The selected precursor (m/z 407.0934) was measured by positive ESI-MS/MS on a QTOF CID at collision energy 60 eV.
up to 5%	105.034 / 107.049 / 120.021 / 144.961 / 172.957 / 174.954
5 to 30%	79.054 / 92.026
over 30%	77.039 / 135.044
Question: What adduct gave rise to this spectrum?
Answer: [M+H]+
Question: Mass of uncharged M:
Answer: 406.0851
Question: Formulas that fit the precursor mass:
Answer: C14H24ClFO8S (-0.8 ppm), C20H20Cl2N2O3 (+2.5 ppm), C17H13F3N6OS (+9.3 ppm), C15H14F4N4O5 (-9.6 ppm); 228 CHNOPSFCl formulas within 10 ppm
Question: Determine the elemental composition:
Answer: C20H20Cl2N2O3
Question: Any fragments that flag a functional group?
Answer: 135.044 = methylenedioxybenzyl or methoxybenzoyl; 105.034 = benzoyl; 77.039 = phenyl
Question: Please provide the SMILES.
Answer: COc1ccccc1C(=O)N1CCCN(C(=O)c2ccc(Cl)cc2Cl)CC1
